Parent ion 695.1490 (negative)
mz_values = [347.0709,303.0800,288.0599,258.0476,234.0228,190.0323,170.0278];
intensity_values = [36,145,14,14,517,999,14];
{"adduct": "[2M-H]-", "formula": "C16H16N2O5S", "fragments": "347.0709 C16H15N2O5S-", "name": "4-[2-(4-methoxyphenyl)-1,3-thiazole-4-carbonyl]morpholine-3-carboxylic acid", "smiles": "COc1ccc(-c2nc(C(=O)N3CCOCC3C(=O)O)cs2)cc1", "instrument": "Bruker timsTOF Pro 2", "collision_energy": "60 eV", "ccs": "236.7"}
